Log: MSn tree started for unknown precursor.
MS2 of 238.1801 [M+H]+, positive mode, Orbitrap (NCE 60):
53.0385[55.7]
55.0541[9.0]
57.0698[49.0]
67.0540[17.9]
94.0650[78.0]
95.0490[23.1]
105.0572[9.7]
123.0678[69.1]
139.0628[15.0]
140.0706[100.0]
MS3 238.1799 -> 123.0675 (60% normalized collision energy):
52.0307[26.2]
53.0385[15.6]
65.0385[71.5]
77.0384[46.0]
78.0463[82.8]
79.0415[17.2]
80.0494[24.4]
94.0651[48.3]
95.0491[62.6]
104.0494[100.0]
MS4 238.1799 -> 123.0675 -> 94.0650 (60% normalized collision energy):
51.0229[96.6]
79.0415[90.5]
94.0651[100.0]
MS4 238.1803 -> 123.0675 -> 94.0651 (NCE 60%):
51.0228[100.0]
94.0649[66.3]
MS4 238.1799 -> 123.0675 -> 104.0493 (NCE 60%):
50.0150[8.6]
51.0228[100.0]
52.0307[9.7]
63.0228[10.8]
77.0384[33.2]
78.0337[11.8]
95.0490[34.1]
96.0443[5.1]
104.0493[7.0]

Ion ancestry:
C14H24NO2+ -(C7H15O)-> C7H9NO+ -(CHO)-> C6H8N+
C14H24NO2+ -(C7H15O)-> C7H9NO+ -(CHO)-> C6H8N+
C14H24NO2+ -(C7H15O)-> C7H9NO+ -(H3O)-> C7H6N+
Formula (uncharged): C14H23NO2
Chemical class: Pyridines and derivatives / Hydropyridines
What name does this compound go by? Piroctone
Assigned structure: Cc1cc(CC(C)CC(C)(C)C)n(O)c(=O)c1
